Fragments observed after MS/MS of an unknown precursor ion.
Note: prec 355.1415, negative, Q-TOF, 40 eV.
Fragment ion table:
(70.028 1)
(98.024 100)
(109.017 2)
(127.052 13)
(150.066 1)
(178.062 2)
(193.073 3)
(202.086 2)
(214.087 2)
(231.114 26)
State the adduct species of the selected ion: [M-H]-. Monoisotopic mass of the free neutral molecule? 356.1485. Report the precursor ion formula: C18H19N4O4-. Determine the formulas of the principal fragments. 231.114 C13H15N2O2-; 127.052 C5H7N2O2-; 98.024 C4H4NO2-. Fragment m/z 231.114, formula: C13H15N2O2-. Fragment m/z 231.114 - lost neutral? C5H4N2O2. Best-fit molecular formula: C18H20N4O4. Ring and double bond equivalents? 11. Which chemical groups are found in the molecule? carboxylic acid; amide; lactam; benzene ring; pyrazole. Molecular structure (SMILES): CC(c1ccccc1)N1CC(C(=O)Nc2ccn(CC(=O)O)n2)CC1=O.
